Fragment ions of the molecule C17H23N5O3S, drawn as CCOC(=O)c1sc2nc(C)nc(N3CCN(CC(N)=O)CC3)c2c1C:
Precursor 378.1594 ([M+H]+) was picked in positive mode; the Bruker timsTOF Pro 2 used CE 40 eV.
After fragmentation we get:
m/z=378.1602 i=4 / m/z=350.1292 i=5 / m/z=305.1084 i=5 / m/z=278.0969 i=27 / m/z=276.0813 i=13
m/z=252.0778 i=5 / m/z=250.0649 i=100 / m/z=224.0501 i=5
Collision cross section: 190.7
